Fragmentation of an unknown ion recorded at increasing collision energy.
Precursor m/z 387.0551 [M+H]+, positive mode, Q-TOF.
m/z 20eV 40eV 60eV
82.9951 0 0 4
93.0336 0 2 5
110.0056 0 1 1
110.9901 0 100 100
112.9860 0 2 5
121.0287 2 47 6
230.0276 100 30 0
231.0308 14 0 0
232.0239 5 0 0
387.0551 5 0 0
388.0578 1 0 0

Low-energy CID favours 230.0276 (C12H8NO2S+), whereas high-energy CID favours 110.9901 (C5H3OS+).
Product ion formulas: 230.0276 C12H8NO2S+, 110.9901 C5H3OS+. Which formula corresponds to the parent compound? C19H15ClN2O3S. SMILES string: COc1ccc(Cl)cc1NC(=O)c1ccc(NC(=O)c2cccs2)cc1.
